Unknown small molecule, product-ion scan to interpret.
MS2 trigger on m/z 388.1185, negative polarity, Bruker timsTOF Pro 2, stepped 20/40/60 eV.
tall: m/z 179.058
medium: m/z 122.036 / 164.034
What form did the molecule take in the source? [M-H]-. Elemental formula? C18H20ClN5O3. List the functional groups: amide; benzene ring; imidazole; pyrimidine; aryl chloride. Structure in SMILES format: Cn1c(=O)c2c(ncn2CCCC(=O)NCc2cccc(Cl)c2)n(C)c1=O.
